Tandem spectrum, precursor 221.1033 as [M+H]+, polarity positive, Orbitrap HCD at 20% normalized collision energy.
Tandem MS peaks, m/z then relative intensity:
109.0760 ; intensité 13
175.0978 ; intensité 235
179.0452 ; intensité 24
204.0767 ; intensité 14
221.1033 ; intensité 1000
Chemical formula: C10H12N4O2
State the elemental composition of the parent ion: C10H13N4O2+
Interpreted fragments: 175.0978 C9H11N4+
What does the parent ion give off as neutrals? CH2O2 (formic acid (or H2O + CO)) to 175.0978
Functional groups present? carboxylic acid; pyrazole
Structure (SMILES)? Cc1nn(C)cc1-c1ccn(CC(=O)O)n1
